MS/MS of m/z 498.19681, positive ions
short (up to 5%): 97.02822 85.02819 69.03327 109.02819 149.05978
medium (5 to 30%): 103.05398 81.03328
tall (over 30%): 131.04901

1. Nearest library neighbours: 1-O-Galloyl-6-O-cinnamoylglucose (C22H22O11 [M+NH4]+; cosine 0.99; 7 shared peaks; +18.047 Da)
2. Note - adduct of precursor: [M+NH4]+
3. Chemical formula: C23H28O11
4. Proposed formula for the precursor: C23H32NO11+
5. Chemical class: Lipids and lipid-like molecules > Fatty Acyls > Fatty acyl glycosides
6. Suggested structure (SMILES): COC(=O)C1=CC(O)C(O)C(OC2OC(COC(=O)C=Cc3ccccc3)C(O)C(O)C2O)C1
7. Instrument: Orbitrap ID-X
8. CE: 60% (normalized)
